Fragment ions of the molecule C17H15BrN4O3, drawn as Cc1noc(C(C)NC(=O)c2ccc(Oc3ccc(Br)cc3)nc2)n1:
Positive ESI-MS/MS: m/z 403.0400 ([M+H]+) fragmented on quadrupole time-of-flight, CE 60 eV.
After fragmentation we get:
[169.053 <100> [C9H5N4+] 141.058 <69> [C10H7N+] 198.055 <28> [C12H8NO2+] 275.966 <21> [C12H7BrNO2+] 120.045 <19> 248.979 <19>]
